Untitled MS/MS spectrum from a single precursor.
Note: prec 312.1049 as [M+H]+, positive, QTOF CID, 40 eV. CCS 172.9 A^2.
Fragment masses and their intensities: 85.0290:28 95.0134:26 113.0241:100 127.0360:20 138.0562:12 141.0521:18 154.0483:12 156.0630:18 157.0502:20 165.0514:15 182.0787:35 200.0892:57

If [M+H]+ is correct, the neutral compound is 312.1049 - 1.0073 = 311.0976 Da.
Of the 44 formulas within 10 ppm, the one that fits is C15H15F2NO4 (+2.3 ppm, RDBE 8).
Peak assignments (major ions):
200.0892 C10H12F2NO+, loss of C5H4O3
182.0787 C10H10F2N+, loss of C5H6O4
157.0502 C7H9O4+, loss of C8H7F2N
127.0360 C7H5F2+, loss of C8H11NO4
85.0290 C4H5O2+, loss of C11H11F2NO2
Fragment-to-structure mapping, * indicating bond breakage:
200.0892 *N1CCOC(c2ccc(F)c(F)c2)C1
127.0360 *C(*)c1ccc(F)c(F)c1
85.0290 *C1CC1C(=O)O
Final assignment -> 2-[2-(3,4-difluorophenyl)morpholine-4-carbonyl]cyclopropane-1-carboxylic acid, C15H15F2NO4, O=C(O)C1CC1C(=O)N1CCOC(c2ccc(F)c(F)c2)C1
